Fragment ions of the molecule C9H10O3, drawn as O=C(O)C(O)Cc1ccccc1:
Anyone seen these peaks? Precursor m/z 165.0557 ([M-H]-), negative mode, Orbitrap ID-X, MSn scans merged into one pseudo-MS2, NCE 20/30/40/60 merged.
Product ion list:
44.998 3
72.993 22
91.055 3
101.039 24
103.055 20
117.034 16
119.050 72
147.045 100
165.056 33
